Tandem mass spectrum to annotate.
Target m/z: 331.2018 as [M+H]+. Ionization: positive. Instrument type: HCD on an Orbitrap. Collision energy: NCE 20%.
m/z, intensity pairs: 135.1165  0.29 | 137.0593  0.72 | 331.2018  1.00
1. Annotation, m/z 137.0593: C8H9O2+
2. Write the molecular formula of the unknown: C19H26N2O3
3. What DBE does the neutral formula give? 8
4. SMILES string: COc1ccc(CNC(=O)NC23CC4CC(CC(C4)C2)C3)cc1O
